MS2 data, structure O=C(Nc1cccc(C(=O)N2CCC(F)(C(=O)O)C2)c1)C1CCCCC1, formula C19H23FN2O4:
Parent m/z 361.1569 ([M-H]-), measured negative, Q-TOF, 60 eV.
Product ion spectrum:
Mass;abundance
92.0503;26
126.0927;53
135.0564;38
145.0409;33
147.0566;100
172.0279;30
201.1163;22
255.1143;46
Collision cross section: 186.3
